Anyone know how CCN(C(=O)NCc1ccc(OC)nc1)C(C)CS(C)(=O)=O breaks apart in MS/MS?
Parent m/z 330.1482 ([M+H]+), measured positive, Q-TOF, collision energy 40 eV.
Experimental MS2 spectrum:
strong (>30%): 122.0603 165.0664
medium (5-30%): 72.0810 86.0965 133.0396 166.0895
weak (<5%): 94.0654 95.0162 108.0448 150.0432
Ion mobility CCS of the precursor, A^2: 170.9
